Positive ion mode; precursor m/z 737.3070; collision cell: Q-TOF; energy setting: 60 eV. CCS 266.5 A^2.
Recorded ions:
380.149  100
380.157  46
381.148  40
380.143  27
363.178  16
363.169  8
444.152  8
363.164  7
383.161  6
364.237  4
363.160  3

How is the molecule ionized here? [2M+Na]+. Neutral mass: 357.1601. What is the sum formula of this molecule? C18H20FN5O2. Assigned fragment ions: 380.149 C18H20FN5NaO2+.
